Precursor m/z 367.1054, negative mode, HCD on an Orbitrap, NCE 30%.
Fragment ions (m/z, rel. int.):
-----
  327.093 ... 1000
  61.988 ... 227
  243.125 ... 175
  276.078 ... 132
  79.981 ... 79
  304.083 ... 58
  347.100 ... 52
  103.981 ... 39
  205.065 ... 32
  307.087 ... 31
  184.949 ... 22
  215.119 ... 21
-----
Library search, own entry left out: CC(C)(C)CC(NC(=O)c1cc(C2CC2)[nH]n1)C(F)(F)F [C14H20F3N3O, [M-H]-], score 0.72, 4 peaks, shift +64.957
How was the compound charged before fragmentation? [M-H]-
Neutral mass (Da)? 368.1130
Which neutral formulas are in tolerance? C24H14F2N2 (+0.5 ppm), C13H19F3N4O3S (-0.9 ppm), C12H23F3O7S (+2.8 ppm); 57 CHNOPSFCl formulas within 5 ppm
Candidate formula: C13H19F3N4O3S
Note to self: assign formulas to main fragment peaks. 347.100 C13H17F2N4O3S-; 327.093 C13H16FN4O3S-; 307.087 C13H15N4O3S-; 205.065 C7H13N2O3S-; 103.981 C2H2NO2S-; 79.981 H2NO2S-
Which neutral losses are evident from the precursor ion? FH (hydrogen fluoride) to 347.100
Moieties: amide, sulfonamide, piperidine, pyrazole, trifluoromethyl
Compound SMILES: Cc1nn(CC(F)(F)F)cc1C(=O)N1CCCC(CS(N)(=O)=O)C1
